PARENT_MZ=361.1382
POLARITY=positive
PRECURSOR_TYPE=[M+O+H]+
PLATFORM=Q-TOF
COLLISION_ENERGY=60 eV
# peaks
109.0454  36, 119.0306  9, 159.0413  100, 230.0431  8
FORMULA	C16H19F3N2O3
FRAGMENTS	159.0413 C8H6F3+; 109.0454 C7H6F+
RDBE	7
SMILES	CC(C(=O)O)C(=O)N1CCN(Cc2ccc(C(F)(F)F)cc2)CC1
